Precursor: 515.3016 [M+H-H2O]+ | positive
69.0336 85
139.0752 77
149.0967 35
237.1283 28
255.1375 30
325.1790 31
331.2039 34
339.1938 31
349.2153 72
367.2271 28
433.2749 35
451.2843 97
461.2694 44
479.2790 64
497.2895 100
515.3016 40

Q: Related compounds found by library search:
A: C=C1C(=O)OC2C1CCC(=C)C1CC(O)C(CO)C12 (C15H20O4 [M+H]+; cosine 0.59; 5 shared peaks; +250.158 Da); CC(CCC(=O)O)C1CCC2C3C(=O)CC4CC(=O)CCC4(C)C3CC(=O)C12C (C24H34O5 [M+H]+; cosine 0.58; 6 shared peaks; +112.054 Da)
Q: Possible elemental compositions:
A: C21H44ClF3N8S (-0.3 ppm), C25H46Cl2N6O2 (-2.0 ppm), C21H46FN4O8P (+2.2 ppm), C30H44O8 (+2.4 ppm), C22H47Cl2FN6O3 (-4.1 ppm); 98 CHNOPSFCl formulas within 5 ppm
Q: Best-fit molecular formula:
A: C30H44O8
Q: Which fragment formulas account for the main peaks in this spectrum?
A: 497.2895 C30H41O6+, 451.2843 C29H39O4+, 349.2153 C24H29O2+, 139.0752 C8H11O2+, 69.0336 C4H5O+
Q: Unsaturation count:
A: 9
Q: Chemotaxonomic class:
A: Lipids and lipid-like molecules / Prenol lipids
Q: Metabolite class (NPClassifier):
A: Terpenoids; Triterpenoids
Q: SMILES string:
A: CC(CC(=O)CC(C)C1CC(=O)C2(C)C3=C(C(=O)C(O)C12C)C1(C)CCC(O)C(C)(C)C1CC3O)C(=O)O
Q: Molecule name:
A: Ganoderic Acid G
Q: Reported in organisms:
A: Ganoderma lucidum
Q: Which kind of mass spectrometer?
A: Orbitrap ID-X
Q: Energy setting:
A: NCE 20/30/60 merged
